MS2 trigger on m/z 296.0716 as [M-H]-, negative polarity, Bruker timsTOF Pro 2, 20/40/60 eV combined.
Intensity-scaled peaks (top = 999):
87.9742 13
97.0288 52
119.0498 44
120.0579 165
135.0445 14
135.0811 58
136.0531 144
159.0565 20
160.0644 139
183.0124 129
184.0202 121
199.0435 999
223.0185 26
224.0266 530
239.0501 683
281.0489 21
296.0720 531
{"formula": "C12H15N3O4S", "smiles": "S(=O)(=O)(Nc1nnc(C)o1)c1cc(C)c(OC)c(C)c1", "name": "4-methoxy-3,5-dimethyl-N-(5-methyl-1,3,4-oxadiazol-2-yl)benzene-1-sulfonamide"}
